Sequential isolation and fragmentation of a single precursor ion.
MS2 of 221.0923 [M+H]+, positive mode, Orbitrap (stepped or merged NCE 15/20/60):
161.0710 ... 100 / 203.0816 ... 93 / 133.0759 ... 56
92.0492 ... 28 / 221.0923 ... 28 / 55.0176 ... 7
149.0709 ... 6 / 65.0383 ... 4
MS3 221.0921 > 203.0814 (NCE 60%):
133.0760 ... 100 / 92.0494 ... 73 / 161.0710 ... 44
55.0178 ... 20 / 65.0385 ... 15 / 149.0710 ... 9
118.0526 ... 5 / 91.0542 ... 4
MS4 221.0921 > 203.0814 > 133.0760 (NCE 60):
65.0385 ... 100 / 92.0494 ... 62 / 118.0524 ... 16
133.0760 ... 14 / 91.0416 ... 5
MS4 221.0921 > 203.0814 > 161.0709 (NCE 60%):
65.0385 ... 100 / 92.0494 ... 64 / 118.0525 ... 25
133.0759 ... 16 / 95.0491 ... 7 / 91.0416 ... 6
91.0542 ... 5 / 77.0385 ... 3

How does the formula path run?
C11H13N2O3+ -(H2O)-> C11H11N2O2+ -(C3H2O2)-> C8H9N2+
C11H13N2O3+ -(H2O)-> C11H11N2O2+ -(C2H2O)-> C9H9N2O+
Formula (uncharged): C11H12N2O3
Structure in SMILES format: c12ccccc1n(C)c(=O)n2CCC(=O)O
